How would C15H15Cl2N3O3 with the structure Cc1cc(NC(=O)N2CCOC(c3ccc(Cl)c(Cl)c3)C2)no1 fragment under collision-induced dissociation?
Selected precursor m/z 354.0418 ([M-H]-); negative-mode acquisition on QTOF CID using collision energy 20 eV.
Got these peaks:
strong (>30%): 186.9721 [C8H5Cl2O-] 230.0148 [C10H10Cl2NO-] 354.0428 [C15H14Cl2N3O3-]
medium (5-30%): 97.0411 [C4H5N2O-] 173.9641 200.0038 [C9H8Cl2N-]
weak (<5%): 158.9769 [C7H5Cl2-] 166.0621 [C7H8N3O2-] 174.9721 [C7H5Cl2O-] 200.9876 [C9H7Cl2O-]
Collision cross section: 186.8
